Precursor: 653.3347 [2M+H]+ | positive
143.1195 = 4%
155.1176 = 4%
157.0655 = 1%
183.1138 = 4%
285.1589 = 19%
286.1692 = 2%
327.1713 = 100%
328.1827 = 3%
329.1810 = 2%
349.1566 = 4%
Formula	C19H22N2O3
Precursor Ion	C38H45N4O6+
Fragments	327.1713 C19H23N2O3+; 285.1589 C17H21N2O2+; 183.1138 C9H15N2O2+; 155.1176 C8H15N2O+; 143.1195 C7H15N2O+
Groups	amide; benzene ring
Smiles	CC(=O)N1CCCN(C(=O)COc2ccc3ccccc3c2)CC1
Instrument	Bruker timsTOF Pro 2
Collision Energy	40 eV
Ccs	238.2
